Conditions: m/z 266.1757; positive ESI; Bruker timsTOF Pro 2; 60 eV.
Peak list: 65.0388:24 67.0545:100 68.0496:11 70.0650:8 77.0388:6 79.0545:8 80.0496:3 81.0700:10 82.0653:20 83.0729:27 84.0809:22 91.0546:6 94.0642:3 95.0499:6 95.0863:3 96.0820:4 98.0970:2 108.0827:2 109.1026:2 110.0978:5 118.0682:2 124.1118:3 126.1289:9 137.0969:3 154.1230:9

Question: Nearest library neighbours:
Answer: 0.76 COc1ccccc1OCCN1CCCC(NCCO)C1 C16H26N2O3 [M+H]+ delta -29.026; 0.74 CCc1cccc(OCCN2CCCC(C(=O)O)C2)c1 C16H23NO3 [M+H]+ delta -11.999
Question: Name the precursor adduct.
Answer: [M+H]+
Question: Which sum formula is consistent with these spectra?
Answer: C15H23NO3
Question: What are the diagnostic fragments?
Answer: 84.0809 = tetrahydropyridinium (piperidine type)
Question: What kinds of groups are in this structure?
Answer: carboxylic acid; amide; piperidine
Question: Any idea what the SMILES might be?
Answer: CC(C)(C(=O)O)C1CCCN(C(=O)C2CC=CC2)C1
